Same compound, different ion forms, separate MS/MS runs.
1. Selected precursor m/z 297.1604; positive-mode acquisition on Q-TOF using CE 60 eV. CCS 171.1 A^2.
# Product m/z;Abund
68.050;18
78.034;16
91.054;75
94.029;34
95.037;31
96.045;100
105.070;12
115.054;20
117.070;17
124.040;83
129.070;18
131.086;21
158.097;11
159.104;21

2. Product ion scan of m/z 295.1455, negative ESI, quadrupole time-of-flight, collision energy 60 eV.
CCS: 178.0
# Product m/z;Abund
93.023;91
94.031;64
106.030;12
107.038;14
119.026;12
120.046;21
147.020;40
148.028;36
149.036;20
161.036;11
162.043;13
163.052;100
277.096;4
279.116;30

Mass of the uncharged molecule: 296.1531 from 297.1604 as [M+H]+, 296.1528 from 295.1455 as [M-H]-.
- Elemental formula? C18H20N2O2
- Annotate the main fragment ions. from the [M-H]- precursor, 163.052 C8H7N2O2-, 148.028 C7H4N2O2-, 147.020 C7H3N2O2-, 94.031 C5H4NO-, 93.023 C5H3NO-
- What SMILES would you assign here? CC1(c2ccccc2)CCCN(C(=O)c2cncc(O)c2)C1
